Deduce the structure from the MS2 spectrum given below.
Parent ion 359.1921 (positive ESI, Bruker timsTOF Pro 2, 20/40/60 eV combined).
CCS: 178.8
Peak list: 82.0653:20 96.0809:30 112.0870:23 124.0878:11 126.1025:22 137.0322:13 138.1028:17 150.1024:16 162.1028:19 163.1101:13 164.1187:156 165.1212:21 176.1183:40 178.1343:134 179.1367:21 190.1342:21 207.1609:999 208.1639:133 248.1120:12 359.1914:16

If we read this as [M+H]+, the neutral should be 359.1921 - 1.0073 = 358.1848 Da.
A 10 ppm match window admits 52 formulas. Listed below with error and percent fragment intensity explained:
C14H21F3N8 +1.9 ppm, 100%
C16H22N8O2 -4.9 ppm, 100%
C11H22N10O4 +6.3 ppm, 100%
The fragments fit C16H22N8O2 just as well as C14H21F3N8, but the true formula is C14H21F3N8 (+1.9 ppm, RDBE 7).
Taking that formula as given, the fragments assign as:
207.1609 C11H19N4+, loss of C3H3F3N4
178.1343 C10H16N3+, loss of C4H6F3N5
176.1183 C10H14N3+, loss of C4H8F3N5
164.1187 C9H14N3+, loss of C5H8F3N5
96.0809 C6H10N+, loss of C8H12F3N7
Substructures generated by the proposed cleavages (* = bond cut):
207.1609 *CN1CCCCC1c1n[nH]c(C(C)C)n1
178.1343 *CCCCC(*)c1n[nH]c(C(C)C)n1
176.1183 *CCCCC(*)c1n[nH]c(C(C)C)n1
164.1187 *CCCC(*)c1n[nH]c(C(C)C)n1
ID: CC(C)c1nc(C2CCCCN2Cc2nnnn2CC(F)(F)F)n[nH]1  FORMULA: C14H21F3N8
